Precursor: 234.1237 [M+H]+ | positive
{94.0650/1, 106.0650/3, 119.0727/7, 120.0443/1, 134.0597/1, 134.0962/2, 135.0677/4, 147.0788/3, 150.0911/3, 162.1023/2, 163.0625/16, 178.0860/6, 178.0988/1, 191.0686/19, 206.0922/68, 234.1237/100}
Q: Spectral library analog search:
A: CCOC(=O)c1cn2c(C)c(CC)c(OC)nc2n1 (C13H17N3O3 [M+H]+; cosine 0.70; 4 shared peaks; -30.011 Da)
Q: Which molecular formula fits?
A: C12H15N3O2
Q: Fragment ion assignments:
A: 206.0922 C10H12N3O2+, 191.0686 C9H9N3O2+, 147.0788 C8H9N3+
Q: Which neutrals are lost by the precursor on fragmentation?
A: C2H4 (ethylene) to 206.0922
Q: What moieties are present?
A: carboxylic acid, pyridine, pyrazole
Q: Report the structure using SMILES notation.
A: CCc1cc(C(=O)O)c2c(C)nn(CC)c2n1
Q: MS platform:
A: Orbitrap ID-X
Q: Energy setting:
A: NCE 20/45/60 merged
